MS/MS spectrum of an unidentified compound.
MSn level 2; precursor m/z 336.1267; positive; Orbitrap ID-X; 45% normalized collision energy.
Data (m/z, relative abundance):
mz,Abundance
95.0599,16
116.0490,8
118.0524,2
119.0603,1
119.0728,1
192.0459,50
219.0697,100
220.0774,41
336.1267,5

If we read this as [M+H]+, the neutral should be 336.1267 - 1.0073 = 335.1194 Da.
29 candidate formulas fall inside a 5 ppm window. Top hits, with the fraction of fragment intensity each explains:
C16H19FN3O2P -1.4 ppm, 100%
C17H19ClFN3O -1.9 ppm, 100%
C18H17N5S -3.1 ppm, 100%
C12H16F3N5O3 -3.3 ppm, 100%
C13H20F2N3O3P -4.8 ppm, 100%
Result: C18H17N5S (-3.1 ppm, RDBE 13). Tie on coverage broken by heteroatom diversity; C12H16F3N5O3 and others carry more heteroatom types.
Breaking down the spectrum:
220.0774 C10H12N4S+, loss of C8H6N
219.0697 C10H11N4S+, loss of C8H7N
192.0459 C8H8N4S+, loss of C10H10N
116.0490 C8H6N+, loss of C10H12N4S
Final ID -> CCn1c(SCc2ccccc2C#N)nnc1-c1ccc(N)cc1 | C18H17N5S
